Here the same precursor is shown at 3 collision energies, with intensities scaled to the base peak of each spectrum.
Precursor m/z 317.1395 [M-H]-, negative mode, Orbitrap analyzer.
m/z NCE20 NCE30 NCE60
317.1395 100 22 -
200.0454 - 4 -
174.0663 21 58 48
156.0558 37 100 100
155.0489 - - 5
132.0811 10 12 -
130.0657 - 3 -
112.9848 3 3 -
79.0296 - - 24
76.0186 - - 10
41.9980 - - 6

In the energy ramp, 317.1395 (C19H17N4O-) starts as the base peak and 156.0558 (C9H6N3-) ends as it.
What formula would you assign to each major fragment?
156.0558 C9H6N3-; 132.0811 C9H10N-; 79.0296 C4H3N2-; 76.0186 C5H2N-
MolecularFormula:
C19H18N4O
Candidate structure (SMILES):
Cc1ccc(CNC(=O)c2ccc(-c3cncnc3)nc2)cc1C
State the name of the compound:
N-[(3,4-DIMETHYLPHENYL)METHYL]-6-(PYRIMIDIN-5-YL)PYRIDINE-3-CARBOXAMIDE
